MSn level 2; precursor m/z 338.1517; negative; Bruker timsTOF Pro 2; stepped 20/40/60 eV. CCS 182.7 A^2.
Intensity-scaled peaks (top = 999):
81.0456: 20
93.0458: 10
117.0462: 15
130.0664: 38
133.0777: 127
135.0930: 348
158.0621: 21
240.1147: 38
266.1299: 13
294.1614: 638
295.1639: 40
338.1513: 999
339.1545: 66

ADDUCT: [M-H]-
NEUTRAL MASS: 339.1583
PRECURSOR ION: C19H20N3O3-
FRAGMENTS: 294.1614 C18H20N3O-, 240.1147 C14H14N3O-, 135.0930 C8H11N2-, 133.0777 C8H9N2-, 130.0664 C9H8N-
NEUTRAL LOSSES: CO2 (carbon dioxide) to 294.1614
FORMULA: C19H21N3O3
RDBE: 11
GROUPS: carboxylic acid, amide, benzene ring, pyrazole
SMILES: CC1CCn2ncc(C(=O)N3CCc4c(cccc4C(=O)O)C3)c2C1
